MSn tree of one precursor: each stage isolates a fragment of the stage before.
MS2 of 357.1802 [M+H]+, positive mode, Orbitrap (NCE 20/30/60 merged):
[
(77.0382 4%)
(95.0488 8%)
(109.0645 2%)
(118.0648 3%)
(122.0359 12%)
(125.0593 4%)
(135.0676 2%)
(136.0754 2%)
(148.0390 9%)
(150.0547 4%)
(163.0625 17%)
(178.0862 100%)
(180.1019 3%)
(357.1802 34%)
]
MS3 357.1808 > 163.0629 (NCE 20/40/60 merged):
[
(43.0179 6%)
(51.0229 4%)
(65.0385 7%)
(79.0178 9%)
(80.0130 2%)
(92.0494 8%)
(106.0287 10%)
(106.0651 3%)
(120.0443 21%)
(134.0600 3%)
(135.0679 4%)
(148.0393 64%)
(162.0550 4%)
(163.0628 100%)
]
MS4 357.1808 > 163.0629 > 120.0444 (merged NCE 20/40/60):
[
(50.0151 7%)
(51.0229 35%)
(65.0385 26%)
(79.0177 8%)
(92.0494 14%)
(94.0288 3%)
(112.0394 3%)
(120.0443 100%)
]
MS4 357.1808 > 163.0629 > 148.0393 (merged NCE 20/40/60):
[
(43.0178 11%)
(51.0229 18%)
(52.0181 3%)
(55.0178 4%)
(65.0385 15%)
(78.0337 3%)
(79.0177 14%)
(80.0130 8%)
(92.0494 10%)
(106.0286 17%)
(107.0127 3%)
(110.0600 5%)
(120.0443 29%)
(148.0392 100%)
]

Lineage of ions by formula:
C20H25N2O4+ -(C11H16NO2)-> C9H9NO2+ -(C2H3O)-> C7H6NO+
C20H25N2O4+ -(C11H16NO2)-> C9H9NO2+ -(CH3)-> C8H6NO2+
Elemental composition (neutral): C20H24N2O4. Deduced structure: COc1ccc(C(C)=NN=C(C)c2ccc(OC)cc2OC)c(OC)c1.
